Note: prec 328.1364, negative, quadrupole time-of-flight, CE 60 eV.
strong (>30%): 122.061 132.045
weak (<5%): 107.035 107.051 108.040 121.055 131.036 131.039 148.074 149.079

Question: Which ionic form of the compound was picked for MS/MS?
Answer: [M-H]-
Question: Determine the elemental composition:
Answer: C16H21F2NO4
Question: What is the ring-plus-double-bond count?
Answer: 6
Question: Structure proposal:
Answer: CC(OCC1CCCO1)C(=O)Nc1c(C)cccc1OC(F)F
